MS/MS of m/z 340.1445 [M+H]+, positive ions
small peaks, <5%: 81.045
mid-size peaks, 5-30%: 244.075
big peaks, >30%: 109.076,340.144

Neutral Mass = 339.1365
Candidate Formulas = C14H21N5O3S (+2.1 ppm), C11H25N5O3S2 (-7.8 ppm), C9H19F2N9OS (-8.6 ppm); 51 CHNOPSFCl formulas within 10 ppm
Formula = C14H21N5O3S
Fragments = 244.075 C9H14N3O3S+; 109.076 C6H9N2+
Groups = tertiary amine; sulfonamide; piperazine; imidazole
Smiles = CCn1ccnc1CN1CCN(S(=O)(=O)Cc2ccon2)CC1
Instrument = Bruker timsTOF Pro 2
Collision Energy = 20 eV
Ccs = 174.0
